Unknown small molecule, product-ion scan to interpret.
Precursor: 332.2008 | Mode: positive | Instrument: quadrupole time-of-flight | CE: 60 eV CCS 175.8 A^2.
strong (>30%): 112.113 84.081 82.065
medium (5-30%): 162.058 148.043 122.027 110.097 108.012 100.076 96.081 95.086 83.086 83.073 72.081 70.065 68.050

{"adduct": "[M+H]+", "formula": "C15H29N3O3S", "smiles": "CCC1CN(S(C)(=O)=O)CCC1NC(C)C(=O)N1CCCC1", "name": "2-[(3-ethyl-1-methanesulfonylpiperidin-4-yl)amino]-1-(pyrrolidin-1-yl)propan-1-one"}
